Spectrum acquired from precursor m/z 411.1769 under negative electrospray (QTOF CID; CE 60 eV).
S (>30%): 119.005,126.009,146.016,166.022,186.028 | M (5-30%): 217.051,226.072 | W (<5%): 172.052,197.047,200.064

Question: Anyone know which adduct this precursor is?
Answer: [M-H]-
Question: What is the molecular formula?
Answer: C18H23F3N6O2
Question: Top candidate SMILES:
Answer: O=C(CCNC(=O)NC1CCCCC1)NCc1nnc2ccc(C(F)(F)F)cn12
